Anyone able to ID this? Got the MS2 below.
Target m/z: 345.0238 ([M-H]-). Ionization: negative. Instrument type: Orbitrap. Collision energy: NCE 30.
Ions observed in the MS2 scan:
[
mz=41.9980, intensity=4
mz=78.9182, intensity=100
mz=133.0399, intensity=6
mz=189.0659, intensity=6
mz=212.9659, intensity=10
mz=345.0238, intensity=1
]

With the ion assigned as [M-H]-, the free molecule has mass 345.0238 + 1.0073 = 346.0311.
Allowing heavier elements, C16H15BrN2O2 fits at -1.8 ppm (RDBE 10).
Peak-by-peak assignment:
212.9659 C7H6BrN2O-, loss of C9H8O
189.0659 C10H9N2O2-, loss of C6H5Br
133.0399 C7H5N2O-, loss of C9H9BrO
78.9182 Br-, loss of C16H14N2O2; bromide
41.9980 CNO-, loss of C15H14BrNO; cyanate
Output: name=2-bromo-N'-(3-phenylpropanoyl)benzohydrazide; formula=C16H15BrN2O2; smiles=O=C(CCc1ccccc1)NNC(=O)c1ccccc1Br
